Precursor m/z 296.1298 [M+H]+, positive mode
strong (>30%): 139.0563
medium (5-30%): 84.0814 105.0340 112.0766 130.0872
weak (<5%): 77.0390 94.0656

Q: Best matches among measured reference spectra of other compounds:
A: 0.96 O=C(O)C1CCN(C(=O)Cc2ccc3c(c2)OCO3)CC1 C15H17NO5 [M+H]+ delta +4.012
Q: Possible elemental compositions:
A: C15H18FNO4 (+1.8 ppm), C12H19F2NO5 (-2.1 ppm), C11H23ClN3O2P (+3.0 ppm), C12H22FNO4S (-9.6 ppm); 26 CHNOPSFCl formulas within 10 ppm
Q: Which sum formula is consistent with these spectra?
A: C15H18FNO4
Q: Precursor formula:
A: C15H19FNO4+
Q: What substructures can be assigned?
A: carboxylic acid; amide; methoxy; benzene ring; piperidine; aryl fluoride
Q: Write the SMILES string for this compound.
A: COc1ccc(CC(=O)N2CCC(C(=O)O)CC2)cc1F
Q: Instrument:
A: Bruker timsTOF Pro 2
Q: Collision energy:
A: 40 eV
Q: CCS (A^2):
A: 169.0
